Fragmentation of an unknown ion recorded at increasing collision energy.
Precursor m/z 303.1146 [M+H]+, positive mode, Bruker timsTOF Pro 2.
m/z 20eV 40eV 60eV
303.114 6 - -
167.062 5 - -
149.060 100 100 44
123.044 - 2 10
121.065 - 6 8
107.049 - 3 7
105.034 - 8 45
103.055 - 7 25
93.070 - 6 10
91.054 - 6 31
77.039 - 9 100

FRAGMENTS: 123.044 C7H7O2+; 105.034 C7H5O+; 103.055 C8H7+; 93.070 C7H9+; 91.054 C7H7+; 77.039 C6H5+
FORMULA: C16H15FN2O3
SMILES: O=C(NCc1cccc2c1OCCO2)Nc1ccccc1F
